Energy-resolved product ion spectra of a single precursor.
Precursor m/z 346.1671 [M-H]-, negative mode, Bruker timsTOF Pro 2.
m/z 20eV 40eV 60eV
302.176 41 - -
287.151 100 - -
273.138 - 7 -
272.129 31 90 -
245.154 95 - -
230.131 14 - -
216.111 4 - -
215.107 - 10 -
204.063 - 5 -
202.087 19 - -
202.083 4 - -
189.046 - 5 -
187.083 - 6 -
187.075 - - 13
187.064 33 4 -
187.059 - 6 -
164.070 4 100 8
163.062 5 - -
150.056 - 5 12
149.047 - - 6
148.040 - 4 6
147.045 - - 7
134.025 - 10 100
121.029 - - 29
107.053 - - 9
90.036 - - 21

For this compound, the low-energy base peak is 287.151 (C17H21NO3-) and the high-energy base peak is 134.025 (C7H4NO2-).
Major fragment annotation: 302.176 C18H24NO3-, 287.151 C17H21NO3-, 272.129 C16H18NO3-, 202.087 C12H12NO2-, 187.064 C11H9NO2-, 164.070 C9H10NO2-, 150.056 C8H8NO2-, 134.025 C7H4NO2-. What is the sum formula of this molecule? C19H25NO5. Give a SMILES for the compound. COc1ccc(CN(C)C(=O)C2(C(=O)O)CC3(CCC3)C2)c(OC)c1.
